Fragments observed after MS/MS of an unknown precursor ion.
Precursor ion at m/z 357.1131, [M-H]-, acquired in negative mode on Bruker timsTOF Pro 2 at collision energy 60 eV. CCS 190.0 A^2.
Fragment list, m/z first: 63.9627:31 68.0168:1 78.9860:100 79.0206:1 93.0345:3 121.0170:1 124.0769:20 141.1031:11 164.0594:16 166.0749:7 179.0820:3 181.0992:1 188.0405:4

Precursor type [M-H]-; M(neutral) = 357.1131 + 1.0073 = 358.1204 Da.
formula_candidates=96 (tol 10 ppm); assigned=C15H22N2O6S; error=+1.4 ppm; rdbe=6
Fragment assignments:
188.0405 C7H10NO3S-, loss of C8H11NO3
179.0820 C9H11N2O2-, loss of C6H10O4S
141.1031 C7H13N2O-, loss of C8H8O5S
124.0769 C7H10NO-, loss of C8H11NO5S
93.0345 C6H5O-, loss of C9H16N2O5S
78.9860 CH3O2S-, loss of C14H18N2O4
63.9627 O2S-, loss of C15H21N2O4
Explained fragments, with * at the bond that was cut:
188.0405 *C(=O)C1CCCCN1S(C)(=O)=O
141.1031 *N(C)C(=O)C1CCCCN1*
124.0769 *c1cc(CN(*)C)oc1C
93.0345 *Cc1cc(*)c(C)o1
The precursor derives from 5-{[1-(1-methanesulfonylpiperidin-2-yl)-N-methylformamido]methyl}-2-methylfuran-3-carboxylic acid (C15H22N2O6S), SMILES Cc1oc(CN(C)C(=O)C2CCCCN2S(C)(=O)=O)cc1C(=O)O.
